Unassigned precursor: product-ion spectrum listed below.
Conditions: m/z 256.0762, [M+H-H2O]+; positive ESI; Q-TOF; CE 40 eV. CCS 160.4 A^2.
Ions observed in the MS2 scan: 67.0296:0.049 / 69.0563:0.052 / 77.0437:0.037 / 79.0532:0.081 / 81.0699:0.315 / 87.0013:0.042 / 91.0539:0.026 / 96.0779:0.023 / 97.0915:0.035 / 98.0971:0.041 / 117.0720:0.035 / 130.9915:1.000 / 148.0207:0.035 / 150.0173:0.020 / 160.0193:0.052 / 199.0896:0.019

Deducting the [M+H-H2O]+ adduct from the precursor gives 256.0762 + 17.0033 = 273.0795 Da.
Candidate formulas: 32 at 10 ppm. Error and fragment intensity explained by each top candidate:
C7H16FN3O5S +0.1 ppm, 93%
C9H13FN5O2P +1.5 ppm, 93%
C6H14F2N5O3P -2.7 ppm, 95%
C10H15N3O4S +4.3 ppm, 96%
On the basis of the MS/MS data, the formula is C10H15N3O4S (+4.3 ppm; 5 rings and double bonds).
Fragment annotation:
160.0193 C4H6N3O2S+, loss of C6H8O
130.9915 C3H3N2O2S+, loss of C7H11NO
87.0013 C2H3N2S+, loss of C8H11NO3
81.0699 C6H9+, loss of C4H5N3O3S
79.0532 C6H7+, loss of C4H7N3O3S
69.0563 C4H7N+, loss of C6H7N2O3S
67.0296 C3H3N2+, loss of C7H11NO3S
Assign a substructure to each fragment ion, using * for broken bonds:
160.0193 *CNS(=O)(=O)c1c[nH]cn1
130.9915 *S(=O)(=O)c1c[nH]cn1
81.0699 *CC1(*)CCCC1
79.0532 *CC1(*)CCCC1
ID: O=C(O)C1(CNS(=O)(=O)c2c[nH]cn2)CCCC1  FORMULA: C10H15N3O4S
